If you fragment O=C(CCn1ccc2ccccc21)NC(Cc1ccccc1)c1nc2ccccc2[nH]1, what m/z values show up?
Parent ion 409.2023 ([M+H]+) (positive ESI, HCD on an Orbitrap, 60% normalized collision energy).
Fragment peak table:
69.069,5|92.049,4|103.054,6|109.076,7|110.060,3|119.060,5|120.081,8|130.065,26|146.071,3|206.084,8|219.092,12|221.107,100.
